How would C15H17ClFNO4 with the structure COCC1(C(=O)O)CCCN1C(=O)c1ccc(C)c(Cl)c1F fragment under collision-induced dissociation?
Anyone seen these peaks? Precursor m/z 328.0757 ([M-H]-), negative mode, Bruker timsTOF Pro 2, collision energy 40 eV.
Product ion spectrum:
          # Product m/z   intensity
          1      80.051           6
          2      82.066          15
          3     140.992           2
          4     141.999          73
          5     143.006          42
          6     169.993           3
          7     171.002           5
          8     195.067           5
          9     196.077          30
         10     201.014           5
         11     232.054          15
         12     244.099           4
         13     252.059         100
         14     253.066           3
         15     308.068           3
CCS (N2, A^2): 171.2
